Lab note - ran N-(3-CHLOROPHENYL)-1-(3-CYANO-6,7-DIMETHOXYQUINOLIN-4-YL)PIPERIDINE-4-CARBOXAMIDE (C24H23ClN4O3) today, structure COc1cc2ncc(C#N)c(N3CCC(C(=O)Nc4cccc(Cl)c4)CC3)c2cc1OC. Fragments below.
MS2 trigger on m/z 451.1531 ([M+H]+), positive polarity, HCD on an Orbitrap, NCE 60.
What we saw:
67.0539:221[C5H7+] 69.0695:526[C5H9+] 95.0487:142[C6H7O+] 126.0100:385[C6H5ClN+] 154.0050:637[C7H5ClNO+] 205.1443:277 214.0607:248[C11H8N3O2+] 215.0690:173 222.0677:683[C12H13ClNO+] 226.0607:429[C12H8N3O2+] 227.0688:161 230.0923:999[C12H12N3O2+] 240.0766:191[C13H10N3O2+] 242.0923:371[C13H12N3O2+] 279.1122:117[C17H15N2O2+] 280.1084:113[C16H14N3O2+] 282.1238:254[C16H16N3O2+] 296.1399:136[C17H18N3O2+] 451.1530:204[C24H24ClN4O3+]
